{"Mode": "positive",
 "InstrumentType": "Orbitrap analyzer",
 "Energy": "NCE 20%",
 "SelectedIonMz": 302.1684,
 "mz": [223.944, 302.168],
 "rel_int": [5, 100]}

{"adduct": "[M+H]+", "formula": "C17H23N3S"}
